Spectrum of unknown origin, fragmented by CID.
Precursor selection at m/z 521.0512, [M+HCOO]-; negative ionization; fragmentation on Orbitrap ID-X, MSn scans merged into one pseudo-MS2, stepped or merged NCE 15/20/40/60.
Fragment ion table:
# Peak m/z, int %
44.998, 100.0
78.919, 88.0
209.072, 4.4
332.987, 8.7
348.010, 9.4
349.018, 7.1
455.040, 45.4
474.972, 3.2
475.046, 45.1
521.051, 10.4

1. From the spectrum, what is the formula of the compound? C22H19BrF2N2O3
2. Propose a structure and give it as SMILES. CNC(=O)c1ccc(C)c(-n2c(C)cc(OCc3ccc(F)cc3F)c(Br)c2=O)c1
